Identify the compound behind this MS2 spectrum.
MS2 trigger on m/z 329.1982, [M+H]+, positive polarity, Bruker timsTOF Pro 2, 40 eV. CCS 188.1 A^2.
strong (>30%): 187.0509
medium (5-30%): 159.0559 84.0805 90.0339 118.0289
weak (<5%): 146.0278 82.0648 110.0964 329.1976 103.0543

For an [M+H]+ ion, the uncharged species has mass 329.1982 - 1.0073 = 328.1909 Da.
A 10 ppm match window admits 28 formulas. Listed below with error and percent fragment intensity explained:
C11H24N10S +0.9 ppm, 97%
C18H24N4O2 +3.0 ppm, 97%
C13H25ClN8 +5.6 ppm, 97%
C11H24N10S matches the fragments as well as C18H24N4O2; still, the formula is C18H24N4O2 (+3.0 ppm, RDBE 9).
Reading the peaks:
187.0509 C10H7N2O2+, loss of C8H18N2
159.0559 C9H7N2O+, loss of C9H18N2O
84.0805 C5H10N+, loss of C13H15N3O2
82.0648 C5H8N+, loss of C13H17N3O2
The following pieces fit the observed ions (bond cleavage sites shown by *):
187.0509 *C(=O)c1ccc(-c2nnc(C)o2)cc1
159.0559 *c1ccc(-c2nnc(C)o2)cc1
84.0805 *C1CCN(C)C1
82.0648 *C1CCN(C)C1
Final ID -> CCCN(C(=O)c1ccc(-c2nnc(C)o2)cc1)C1CCN(C)C1 | C18H24N4O2
